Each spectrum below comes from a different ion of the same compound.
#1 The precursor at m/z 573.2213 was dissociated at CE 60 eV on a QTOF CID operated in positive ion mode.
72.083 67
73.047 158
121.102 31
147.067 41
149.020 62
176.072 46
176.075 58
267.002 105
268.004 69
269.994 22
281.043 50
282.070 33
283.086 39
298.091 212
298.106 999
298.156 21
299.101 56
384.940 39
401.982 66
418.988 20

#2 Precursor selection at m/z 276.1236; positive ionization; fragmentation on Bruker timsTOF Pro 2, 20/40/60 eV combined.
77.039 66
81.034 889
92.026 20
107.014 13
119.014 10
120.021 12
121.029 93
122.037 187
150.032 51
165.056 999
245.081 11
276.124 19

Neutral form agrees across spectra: 275.1160 from 573.2213 as [2M+Na]+; 275.1163 from 276.1236 as [M+H]+.
{"formula": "C15H17NO4", "fragments": "from the [2M+Na]+ precursor, 298.106 C15H17NNaO4+, 176.072 C10H10NO2+", "smiles": "COc1cccc(C(=O)N(C)Cc2ccco2)c1OC"}
